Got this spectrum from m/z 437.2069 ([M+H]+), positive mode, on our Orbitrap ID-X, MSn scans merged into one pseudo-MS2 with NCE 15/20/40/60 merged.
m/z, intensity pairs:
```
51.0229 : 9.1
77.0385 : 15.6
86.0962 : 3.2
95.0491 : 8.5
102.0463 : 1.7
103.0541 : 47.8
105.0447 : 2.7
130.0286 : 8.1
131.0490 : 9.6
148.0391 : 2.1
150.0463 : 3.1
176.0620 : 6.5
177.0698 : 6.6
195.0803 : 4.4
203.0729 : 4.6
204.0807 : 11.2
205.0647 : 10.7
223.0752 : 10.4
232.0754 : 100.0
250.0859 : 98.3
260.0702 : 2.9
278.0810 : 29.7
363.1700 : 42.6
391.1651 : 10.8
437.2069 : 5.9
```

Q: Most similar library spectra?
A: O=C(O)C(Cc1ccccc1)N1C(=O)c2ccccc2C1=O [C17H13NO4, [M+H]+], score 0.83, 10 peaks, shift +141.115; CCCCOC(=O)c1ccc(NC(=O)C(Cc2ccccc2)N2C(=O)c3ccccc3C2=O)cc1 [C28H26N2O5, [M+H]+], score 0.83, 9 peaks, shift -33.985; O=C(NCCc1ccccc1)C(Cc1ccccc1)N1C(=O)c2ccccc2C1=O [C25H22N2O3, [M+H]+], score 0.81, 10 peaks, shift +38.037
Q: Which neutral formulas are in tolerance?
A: C25H28N2O5 (-0.5 ppm), C17H33Cl2F3N4O (+2.9 ppm), C18H30F6N2OS (+3.0 ppm); 77 CHNOPSFCl formulas within 5 ppm
Q: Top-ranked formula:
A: C25H28N2O5
Q: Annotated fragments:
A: 363.1700 C22H23N2O3+; 278.0810 C17H12NO3+; 250.0859 C16H12NO2+; 232.0754 C16H10NO+; 103.0541 C8H7+
Q: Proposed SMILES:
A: CCOC(=O)C(CC(C)C)NC(=O)C(Cc1ccccc1)N1C(=O)c2ccccc2C1=O
